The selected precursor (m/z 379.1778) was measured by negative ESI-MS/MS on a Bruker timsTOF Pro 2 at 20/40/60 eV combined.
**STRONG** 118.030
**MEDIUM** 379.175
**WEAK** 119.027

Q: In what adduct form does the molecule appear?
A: [M-H]-
Q: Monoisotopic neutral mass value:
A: 380.1848
Q: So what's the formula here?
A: C21H24N4O3
Q: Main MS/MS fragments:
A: 118.030 C7H4NO-
Q: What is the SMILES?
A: CC1Cc2c(C(=O)N3CCC(Oc4cccc(C#N)c4)CC3)n[nH]c2C(C)O1
Q: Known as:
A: rac-3-({1-[(5R,7S)-5,7-dimethyl-1H,4H,5H,7H-pyrano[3,4-c]pyrazole-3-carbonyl]piperidin-4-yl}oxy)benzonitrile
